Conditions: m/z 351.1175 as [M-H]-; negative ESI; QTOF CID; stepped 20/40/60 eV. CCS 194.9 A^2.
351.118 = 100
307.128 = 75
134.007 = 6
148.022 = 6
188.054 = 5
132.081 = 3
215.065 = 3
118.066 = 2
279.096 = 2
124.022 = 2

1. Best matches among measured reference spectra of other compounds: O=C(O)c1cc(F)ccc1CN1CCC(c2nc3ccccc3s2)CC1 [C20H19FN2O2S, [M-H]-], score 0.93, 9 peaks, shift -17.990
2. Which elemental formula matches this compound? C20H20N2O2S
3. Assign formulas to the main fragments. 307.128 C19H19N2S-; 148.022 C8H6NS-; 134.007 C7H4NS-
4. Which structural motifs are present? carboxylic acid, tertiary amine, benzene ring, piperidine, thiazole
5. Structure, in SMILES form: O=C(O)c1ccccc1CN1CCC(c2nc3ccccc3s2)CC1
